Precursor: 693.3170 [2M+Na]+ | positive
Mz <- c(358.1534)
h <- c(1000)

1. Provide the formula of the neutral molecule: C20H21N3O2
2. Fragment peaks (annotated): 358.1534 C20H21N3NaO2+
3. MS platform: Bruker timsTOF Pro 2
4. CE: 20 eV
5. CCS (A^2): 253.8
